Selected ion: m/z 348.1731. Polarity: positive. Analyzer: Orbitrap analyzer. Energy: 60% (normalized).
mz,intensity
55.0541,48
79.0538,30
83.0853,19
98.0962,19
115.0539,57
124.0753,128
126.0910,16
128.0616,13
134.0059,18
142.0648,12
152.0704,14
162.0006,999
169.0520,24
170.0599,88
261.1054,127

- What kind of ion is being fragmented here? [M+H]+
- If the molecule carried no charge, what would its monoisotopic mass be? 347.1667
- Any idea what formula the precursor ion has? C18H26N3O2S+
- Formula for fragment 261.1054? C14H17N2OS+
- The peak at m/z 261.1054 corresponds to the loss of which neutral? C4H9NO
- Identify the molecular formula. C18H25N3O2S
- Substructure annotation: amide, aniline nitrogen, benzene ring
- What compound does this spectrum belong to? N-[4-(1-azepanylcarbonyl)phenyl]-N'-isobutyrylthiourea
- Best-matching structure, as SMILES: N(C(=S)NC(=O)C(C)C)c1ccc(C(=O)N2CCCCCC2)cc1
